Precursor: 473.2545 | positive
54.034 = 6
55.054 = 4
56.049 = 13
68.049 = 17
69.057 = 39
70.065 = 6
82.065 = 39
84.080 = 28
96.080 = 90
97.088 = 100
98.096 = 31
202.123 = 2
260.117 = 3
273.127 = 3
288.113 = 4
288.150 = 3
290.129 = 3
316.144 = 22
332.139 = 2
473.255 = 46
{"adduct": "[M+H]+", "neutral_mass": "472.2474", "candidate_formulas": "C26H34F2N4S (0.0 ppm), C28H32N4O3 (-0.5 ppm), C15H37ClN10O3S (+2.7 ppm), C21H37FN6OS2 (+3.8 ppm); 76 CHNOPSFCl formulas within 5 ppm", "formula": "C28H32N4O3", "fragments": "98.096 C6H12N+; 97.088 C6H11N+; 96.080 C6H10N+; 84.080 C5H10N+; 82.065 C5H8N+; 69.057 C4H7N+; 68.049 C4H6N+; 56.049 C3H6N+", "diagnostic_ions": "70.065 = pyrrolinium (proline/pyrrolidine immonium)", "rdbe": "15", "name": "Pacritinib", "smiles": "C1=CCOCc2cc(ccc2OCCN2CCCC2)Nc2nccc(n2)-c2cccc(c2)COC1", "instrument": "Orbitrap ID-X", "collision_energy": "merged NCE 20/45/60"}
